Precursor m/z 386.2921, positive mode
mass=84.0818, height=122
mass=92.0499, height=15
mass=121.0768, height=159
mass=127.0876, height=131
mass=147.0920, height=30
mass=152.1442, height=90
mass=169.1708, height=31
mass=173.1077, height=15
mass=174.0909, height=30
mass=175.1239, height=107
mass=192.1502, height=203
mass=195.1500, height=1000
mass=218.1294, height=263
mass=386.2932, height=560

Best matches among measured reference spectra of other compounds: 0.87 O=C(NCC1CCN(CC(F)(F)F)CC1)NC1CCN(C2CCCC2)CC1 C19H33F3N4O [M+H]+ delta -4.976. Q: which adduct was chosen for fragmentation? [M+H]+. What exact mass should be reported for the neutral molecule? 385.2842. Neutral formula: C22H35N5O. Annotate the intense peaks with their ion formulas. 218.1294 C12H16N3O+, 195.1500 C11H19N2O+, 192.1502 C11H18N3+, 175.1239 C11H15N2+, 152.1442 C10H18N+, 127.0876 C6H11N2O+, 121.0768 C7H9N2+, 84.0818 C5H10N+. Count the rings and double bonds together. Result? 8. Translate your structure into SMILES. Cc1ccc(N2CCC(NC(=O)NC3CCN(C4CCCC4)CC3)CC2)nc1. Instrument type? Bruker timsTOF Pro 2. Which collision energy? 20/40/60 eV combined. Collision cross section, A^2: 205.5.
